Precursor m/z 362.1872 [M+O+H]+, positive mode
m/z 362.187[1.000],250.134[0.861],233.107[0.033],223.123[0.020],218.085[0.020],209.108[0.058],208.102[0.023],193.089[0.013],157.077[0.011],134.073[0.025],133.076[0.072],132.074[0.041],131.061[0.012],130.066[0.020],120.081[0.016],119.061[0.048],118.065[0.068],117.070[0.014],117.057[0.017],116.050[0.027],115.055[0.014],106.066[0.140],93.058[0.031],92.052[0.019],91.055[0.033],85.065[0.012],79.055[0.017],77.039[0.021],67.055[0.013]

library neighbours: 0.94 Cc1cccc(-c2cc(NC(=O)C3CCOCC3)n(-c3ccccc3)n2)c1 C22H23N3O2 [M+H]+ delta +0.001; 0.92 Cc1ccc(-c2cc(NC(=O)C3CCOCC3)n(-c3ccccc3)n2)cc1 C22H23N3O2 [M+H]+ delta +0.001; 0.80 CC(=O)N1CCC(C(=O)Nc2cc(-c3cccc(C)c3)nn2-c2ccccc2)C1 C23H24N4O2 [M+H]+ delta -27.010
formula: C19H24FN3O2
groups: amide; aniline nitrogen; benzene ring; piperidine; aryl fluoride
smiles: Cc1noc(C)c1CCC(=O)NC1CCN(c2ccc(F)cc2)CC1
instrument: Bruker timsTOF Pro 2
collision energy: 20/40/60 eV combined
ccs: 196.2
